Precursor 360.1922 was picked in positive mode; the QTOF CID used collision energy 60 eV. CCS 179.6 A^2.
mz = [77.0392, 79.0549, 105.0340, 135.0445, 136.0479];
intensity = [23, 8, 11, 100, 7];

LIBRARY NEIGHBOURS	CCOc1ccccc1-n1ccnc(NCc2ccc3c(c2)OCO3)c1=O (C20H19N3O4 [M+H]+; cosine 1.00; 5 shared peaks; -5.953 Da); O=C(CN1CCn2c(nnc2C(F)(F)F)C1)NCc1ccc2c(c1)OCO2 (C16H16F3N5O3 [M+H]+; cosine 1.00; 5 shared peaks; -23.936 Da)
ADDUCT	[M+H]+
NEUTRAL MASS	359.1845
CANDIDATE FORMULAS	C19H25N3O4 (+1.2 ppm), C20H26FN3S (+4.9 ppm), C13H27F2N3O6 (-5.2 ppm); 49 CHNOPSFCl formulas within 10 ppm
FORMULA	C19H25N3O4
FRAGMENTS	135.0445 C8H7O2+; 105.0340 C7H5O+; 79.0549 C6H7+; 77.0392 C6H5+
GROUPS	alcohol; tertiary amine; benzene ring; piperidine; pyrazole
SMILES	OC(COCc1ccc2c(c1)OCO2)CN1CCC(c2cn[nH]c2)CC1
